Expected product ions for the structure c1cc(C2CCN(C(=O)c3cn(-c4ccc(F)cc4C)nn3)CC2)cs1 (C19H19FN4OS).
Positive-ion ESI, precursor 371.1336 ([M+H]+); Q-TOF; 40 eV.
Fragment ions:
strong (>30%): 97.0111 178.0665
medium (5-30%): 166.0690 176.0511
weak (<5%): 109.0451 123.0268 135.0483 136.0558 148.0564 150.0714 158.0605 163.0434
CCS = 192.9
